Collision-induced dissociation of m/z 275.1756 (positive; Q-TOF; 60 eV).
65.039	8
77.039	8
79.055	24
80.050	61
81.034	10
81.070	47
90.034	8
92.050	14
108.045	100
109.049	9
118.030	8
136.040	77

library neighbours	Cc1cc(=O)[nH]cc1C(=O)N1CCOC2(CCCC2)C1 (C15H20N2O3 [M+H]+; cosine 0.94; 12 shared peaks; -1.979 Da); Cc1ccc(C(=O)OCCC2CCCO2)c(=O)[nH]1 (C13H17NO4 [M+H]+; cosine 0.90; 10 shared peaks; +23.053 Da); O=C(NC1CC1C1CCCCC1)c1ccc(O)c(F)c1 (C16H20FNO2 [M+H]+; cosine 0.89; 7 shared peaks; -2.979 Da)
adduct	[M+H]+
candidate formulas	C16H22N2O2 (+0.7 ppm), C9H22N8S (-1.8 ppm), C9H19FN8O (+6.3 ppm); 9 CHNOPSFCl formulas within 10 ppm
formula	C16H22N2O2
precursor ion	C16H23N2O2+
groups	amide; pyridine; pyrrolidine
name	4-methyl-5-(2-methyl-octahydro-1H-indole-1-carbonyl)-1,2-dihydropyridin-2-one
smiles	c1[nH]c(=O)cc(C)c1C(=O)N1C(C)CC2CCCCC21
